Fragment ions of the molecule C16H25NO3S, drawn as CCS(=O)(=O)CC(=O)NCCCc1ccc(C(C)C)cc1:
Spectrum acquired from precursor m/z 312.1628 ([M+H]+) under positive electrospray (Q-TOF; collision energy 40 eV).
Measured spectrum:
Ion m/z   Height
91.0546   100
133.1016  53
105.0703  19
119.0857  15
136.1124  11
117.0704  9
145.1012  6
118.0768  5
Ion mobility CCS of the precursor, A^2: 169.2
